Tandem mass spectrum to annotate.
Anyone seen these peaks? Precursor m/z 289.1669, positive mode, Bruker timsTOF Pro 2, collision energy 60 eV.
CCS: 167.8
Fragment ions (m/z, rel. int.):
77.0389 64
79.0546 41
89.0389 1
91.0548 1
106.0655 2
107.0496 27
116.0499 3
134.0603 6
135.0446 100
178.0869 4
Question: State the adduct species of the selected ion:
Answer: [M+H]+
Question: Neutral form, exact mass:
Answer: 288.1586
Question: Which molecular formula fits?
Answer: C15H20N4O2
Question: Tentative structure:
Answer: Cc1cccc(C(=O)NCCn2cnnc2C(C)C)c1O
